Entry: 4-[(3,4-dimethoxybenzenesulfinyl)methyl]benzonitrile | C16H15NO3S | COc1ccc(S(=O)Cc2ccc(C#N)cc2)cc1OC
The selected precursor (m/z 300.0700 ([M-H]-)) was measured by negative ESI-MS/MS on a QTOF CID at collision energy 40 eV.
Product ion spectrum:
large, over 30%: 134.0061 [C7H4NS-] 194.0603 222.0561 | medium, 5 to 30%: 102.0343 [C7H4N-] 132.9984 162.0005 [C8H4NOS-] 224.0191 | small, up to 5%: 123.0066 163.0079 [C8H5NOS-] 164.0519 192.0436 252.0150
